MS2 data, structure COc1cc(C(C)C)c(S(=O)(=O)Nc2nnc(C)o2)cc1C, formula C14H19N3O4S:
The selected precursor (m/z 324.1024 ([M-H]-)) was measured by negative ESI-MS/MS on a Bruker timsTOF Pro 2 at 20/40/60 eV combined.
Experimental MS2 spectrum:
mass/charge	rel_int
133.1017	7
211.0448	6
227.0747	100
252.0582	37
267.0818	63
324.1024	99
